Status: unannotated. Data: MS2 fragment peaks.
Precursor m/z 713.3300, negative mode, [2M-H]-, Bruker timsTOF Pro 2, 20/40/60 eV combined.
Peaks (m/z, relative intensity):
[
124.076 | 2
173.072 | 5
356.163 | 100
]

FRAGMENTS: 356.163 C19H22N3O4-, 173.072 C10H9N2O-
FORMULA: C19H23N3O4
SMILES: COc1ccccc1-c1nn(C)cc1C(=O)NC1CCC(C(=O)O)CC1
